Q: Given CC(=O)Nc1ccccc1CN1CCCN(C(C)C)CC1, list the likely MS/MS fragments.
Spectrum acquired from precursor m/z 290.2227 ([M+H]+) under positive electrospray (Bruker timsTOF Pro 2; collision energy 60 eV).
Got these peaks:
peaks <- data.frame(mz = c(77.0390, 79.0547, 106.0662, 130.0661, 148.0765),
  intensity = c(0.078, 0.075, 1.000, 0.078, 0.022),
  ann = c("C6H5+", "C6H7+", "C7H8N+", "C9H8N+", "C9H10NO+"))
CCS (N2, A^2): 163.1
